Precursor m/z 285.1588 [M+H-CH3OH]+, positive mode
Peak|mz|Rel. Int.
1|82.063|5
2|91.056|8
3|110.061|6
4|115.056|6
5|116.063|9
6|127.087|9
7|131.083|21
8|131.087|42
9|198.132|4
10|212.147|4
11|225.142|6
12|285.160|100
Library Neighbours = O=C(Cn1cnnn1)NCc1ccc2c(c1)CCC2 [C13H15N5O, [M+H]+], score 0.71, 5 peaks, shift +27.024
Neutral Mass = 316.1787
Candidate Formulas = C15H28ClF3O (-1.1 ppm), C16H26F2N2S (-2.3 ppm), C18H24N2O3 (-3.0 ppm); 25 CHNOPSFCl formulas within 10 ppm
Formula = C18H24N2O3
Smiles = COCC1(C(N)=O)CCCN1C(=O)Cc1ccc2c(c1)CCC2
Name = 1-[2-(2,3-dihydro-1H-inden-5-yl)acetyl]-2-(methoxymethyl)pyrrolidine-2-carboxamide
Instrument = Bruker timsTOF Pro 2
Collision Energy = stepped 20/40/60 eV
Ccs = 167.3
